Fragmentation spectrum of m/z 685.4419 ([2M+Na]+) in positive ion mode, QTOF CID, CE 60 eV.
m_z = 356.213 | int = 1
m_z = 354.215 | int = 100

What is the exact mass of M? 331.2260. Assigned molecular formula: C19H29N3O2. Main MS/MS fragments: 354.215 C19H29N3NaO2+.
